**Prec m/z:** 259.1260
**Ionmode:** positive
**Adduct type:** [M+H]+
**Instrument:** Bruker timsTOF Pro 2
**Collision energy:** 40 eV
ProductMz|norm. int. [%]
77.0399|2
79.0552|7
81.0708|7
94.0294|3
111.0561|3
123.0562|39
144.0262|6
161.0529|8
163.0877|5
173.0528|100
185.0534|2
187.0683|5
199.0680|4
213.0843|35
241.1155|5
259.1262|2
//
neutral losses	H2O (water) to 241.1155
formula	C12H16F2N2O2
groups	alcohol, pyridine, pyrrolidine
smiles	OCCC1CCCN1c1ccc(OC(F)F)cn1
name	2-{1-[5-(difluoromethoxy)pyridin-2-yl]pyrrolidin-2-yl}ethan-1-ol
